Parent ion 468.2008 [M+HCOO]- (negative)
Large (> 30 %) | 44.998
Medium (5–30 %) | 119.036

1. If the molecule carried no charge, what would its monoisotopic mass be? 423.2019
2. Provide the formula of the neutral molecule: C21H25N7O3
3. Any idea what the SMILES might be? COc1ccc(CNC(=O)N2CC3CN(c4ccc5nncn5n4)CC3C2)cc1OC
4. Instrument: Orbitrap ID-X
5. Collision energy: NCE 60%
